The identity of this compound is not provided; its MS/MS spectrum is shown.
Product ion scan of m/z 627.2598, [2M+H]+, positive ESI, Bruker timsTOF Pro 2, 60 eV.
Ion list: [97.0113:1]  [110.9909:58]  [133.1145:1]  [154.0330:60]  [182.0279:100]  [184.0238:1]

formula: C14H20FN3O2S
groups: amide; secondary amine; thiophene
smiles: CN(CC(=O)N1CCNCC(C)(F)C1)C(=O)c1ccsc1
